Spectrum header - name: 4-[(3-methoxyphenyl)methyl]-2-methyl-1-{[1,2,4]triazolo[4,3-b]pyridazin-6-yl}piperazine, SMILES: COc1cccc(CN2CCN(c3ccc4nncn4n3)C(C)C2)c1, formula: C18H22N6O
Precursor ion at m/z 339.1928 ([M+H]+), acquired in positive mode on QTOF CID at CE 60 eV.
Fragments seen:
(65.039 4) (77.039 27) (78.047 22) (91.055 100) (106.042 12) (121.065 89)
CCS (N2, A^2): 189.2
